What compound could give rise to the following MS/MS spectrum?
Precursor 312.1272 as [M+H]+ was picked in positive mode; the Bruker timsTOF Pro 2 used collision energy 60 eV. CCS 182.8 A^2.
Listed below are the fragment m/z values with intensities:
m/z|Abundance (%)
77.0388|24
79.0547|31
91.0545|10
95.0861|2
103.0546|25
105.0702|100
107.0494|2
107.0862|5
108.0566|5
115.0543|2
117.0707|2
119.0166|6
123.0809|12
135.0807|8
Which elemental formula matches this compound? C15H21NO4S
Top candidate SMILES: Cc1cc(C)cc(OCCC(=O)NC2CCS(=O)(=O)C2)c1
What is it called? 3-(3,5-dimethylphenoxy)-N-(1,1-dioxo-1lambda6-thiolan-3-yl)propanamide
